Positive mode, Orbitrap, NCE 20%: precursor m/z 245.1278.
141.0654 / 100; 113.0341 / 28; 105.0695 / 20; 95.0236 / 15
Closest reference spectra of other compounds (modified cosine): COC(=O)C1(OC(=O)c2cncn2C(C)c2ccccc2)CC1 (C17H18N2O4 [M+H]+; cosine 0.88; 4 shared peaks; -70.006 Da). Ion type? [M+H]+. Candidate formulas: C11H20ClF3 (-0.2 ppm), C9H16F4N2O (+2.7 ppm), C14H16N2O2 (-2.7 ppm), C7H13FN8O (+3.6 ppm), C6H18ClFN6O (-3.9 ppm); 6 CHNOPSFCl formulas within 5 ppm. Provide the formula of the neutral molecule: C14H16N2O2. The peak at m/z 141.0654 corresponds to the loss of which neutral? C8H8. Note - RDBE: 8. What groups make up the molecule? ester, benzene ring, imidazole. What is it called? Etomidate. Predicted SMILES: CCOC(=O)c1cncn1C(C)c1ccccc1.
